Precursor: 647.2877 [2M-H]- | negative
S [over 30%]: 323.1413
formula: C19H20N2O3
groups: amide, lactam, phenol, benzene ring
smiles: CCc1ccc(N2CC(C(=O)Nc3ccc(O)cc3)CC2=O)cc1
name: 1-(4-ethylphenyl)-N-(4-hydroxyphenyl)-5-oxopyrrolidine-3-carboxamide
instrument: Bruker timsTOF Pro 2
collision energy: 20 eV
ccs: 254.4
